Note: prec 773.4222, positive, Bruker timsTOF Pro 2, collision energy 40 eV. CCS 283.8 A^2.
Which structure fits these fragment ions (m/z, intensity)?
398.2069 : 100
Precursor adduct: [2M+Na]+. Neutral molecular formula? C20H29N3O4.
